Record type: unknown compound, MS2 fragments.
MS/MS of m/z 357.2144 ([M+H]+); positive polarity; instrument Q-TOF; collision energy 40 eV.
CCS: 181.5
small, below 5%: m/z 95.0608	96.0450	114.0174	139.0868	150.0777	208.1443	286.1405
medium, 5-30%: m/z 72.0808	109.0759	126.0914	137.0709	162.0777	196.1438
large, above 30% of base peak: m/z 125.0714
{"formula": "C17H24N8O", "smiles": "CCN1CCOC(CNc2ncnc3c2cnn3C)C1c1cncn1C"}
